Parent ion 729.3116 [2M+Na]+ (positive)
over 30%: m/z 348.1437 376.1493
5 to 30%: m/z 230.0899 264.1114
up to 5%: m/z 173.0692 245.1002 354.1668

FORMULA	C17H19N7O2
FRAGMENTS	376.1493 C17H19N7NaO2+; 230.0899 C10H13N3NaO2+
SMILES	Cc1noc(C2CCCN2C(=O)C(C)n2nnc(-c3ccccc3)n2)n1
NAME	1-[2-(3-methyl-1,2,4-oxadiazol-5-yl)pyrrolidin-1-yl]-2-(5-phenyl-2H-1,2,3,4-tetrazol-2-yl)propan-1-one
INSTRUMENT	Bruker timsTOF Pro 2
COLLISION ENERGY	20/40/60 eV combined
CCS	258.9
